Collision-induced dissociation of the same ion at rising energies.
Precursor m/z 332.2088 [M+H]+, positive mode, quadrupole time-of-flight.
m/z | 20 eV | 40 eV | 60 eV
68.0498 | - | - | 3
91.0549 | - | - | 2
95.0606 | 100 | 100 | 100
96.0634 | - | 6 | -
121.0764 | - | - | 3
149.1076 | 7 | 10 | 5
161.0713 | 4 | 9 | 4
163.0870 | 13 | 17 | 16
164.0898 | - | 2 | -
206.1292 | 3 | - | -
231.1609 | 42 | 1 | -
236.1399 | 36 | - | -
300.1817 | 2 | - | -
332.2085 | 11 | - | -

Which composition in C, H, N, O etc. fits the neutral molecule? C17H25N5O2. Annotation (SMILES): COCCN(Cc1ccnn1C)C(=O)c1nn(C)c2c1CCCC2.
